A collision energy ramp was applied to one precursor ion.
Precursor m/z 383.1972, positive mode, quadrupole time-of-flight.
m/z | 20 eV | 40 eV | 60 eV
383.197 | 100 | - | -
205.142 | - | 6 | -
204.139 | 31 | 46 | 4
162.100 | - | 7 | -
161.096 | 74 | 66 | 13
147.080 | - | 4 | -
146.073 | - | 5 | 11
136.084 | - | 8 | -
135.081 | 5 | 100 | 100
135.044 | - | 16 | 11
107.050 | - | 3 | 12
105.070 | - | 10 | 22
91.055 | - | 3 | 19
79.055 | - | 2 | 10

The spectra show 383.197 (C22H27N2O4+) as the strongest signal at low energy, with 135.081 (C9H11O+) taking its place at high energy.
Adduct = [M+H]+
Fragments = 204.139 C13H18NO+, 161.096 C11H13O+, 146.073 C10H10O+, 135.081 C9H11O+, 135.044 C8H7O2+, 107.050 C7H7O+, 105.070 C8H9+, 91.055 C7H7+
Formula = C22H26N2O4
Smiles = COc1ccc2c(c1)CCCN(C(C)C(=O)NCc1ccc(C(=O)O)cc1)C2
